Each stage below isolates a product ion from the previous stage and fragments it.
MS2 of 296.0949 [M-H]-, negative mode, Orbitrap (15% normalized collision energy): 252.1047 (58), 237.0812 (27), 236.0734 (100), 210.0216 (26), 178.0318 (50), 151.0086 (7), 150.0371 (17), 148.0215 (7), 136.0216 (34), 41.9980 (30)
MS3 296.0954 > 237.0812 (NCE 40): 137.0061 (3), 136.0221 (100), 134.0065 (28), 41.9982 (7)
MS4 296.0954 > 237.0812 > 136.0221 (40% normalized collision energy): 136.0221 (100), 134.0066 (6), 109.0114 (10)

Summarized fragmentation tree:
C14H18NO4S- -(C2H3O2)-> C12H15NO2S- -(C5H9O2)-> C7H6NS-
Formula	C14H19NO4S
Smiles	c1cc(SC)ccc1C(NC(=O)OC(C)(C)C)C(=O)O
